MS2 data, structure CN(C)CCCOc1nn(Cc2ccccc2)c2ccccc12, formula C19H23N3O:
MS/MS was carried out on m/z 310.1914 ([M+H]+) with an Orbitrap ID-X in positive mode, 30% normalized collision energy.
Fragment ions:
S (> 30 %):
86.0961 [C5H12N+]
M (5–30 %):
58.0649 [C3H8N+]
W (≤ 5 %):
265.1332 [C17H17N2O+]
